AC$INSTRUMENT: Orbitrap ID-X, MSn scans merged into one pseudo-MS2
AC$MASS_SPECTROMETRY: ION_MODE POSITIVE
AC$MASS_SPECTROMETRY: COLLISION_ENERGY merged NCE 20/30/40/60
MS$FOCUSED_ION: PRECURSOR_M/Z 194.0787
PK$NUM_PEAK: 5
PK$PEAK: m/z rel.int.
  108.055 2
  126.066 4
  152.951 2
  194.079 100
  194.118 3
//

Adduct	[M+Na]+
Formula	C8H13NO3
Precursor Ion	C8H13NNaO3+
Groups	carboxylic acid; lactam
Smiles	CC(CC(=O)O)N1CCCC1=O
